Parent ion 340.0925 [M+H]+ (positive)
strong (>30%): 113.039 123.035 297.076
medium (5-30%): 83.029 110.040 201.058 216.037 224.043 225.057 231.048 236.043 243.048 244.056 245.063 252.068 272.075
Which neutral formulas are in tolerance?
C13H9F4N7 (-1.0 ppm), C10H16ClF2N7S (+2.3 ppm), C11H18ClF4NO4 (-2.4 ppm), C10H13N9O3S (-2.9 ppm); 41 CHNOPSFCl formulas within 5 ppm
Neutral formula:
C13H9F4N7
Deduced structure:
CNc1ncc(-c2nnnn2-c2ccc(F)cc2)c(C(F)(F)F)n1
Which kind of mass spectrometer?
Orbitrap ID-X
Energy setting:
60% (normalized)
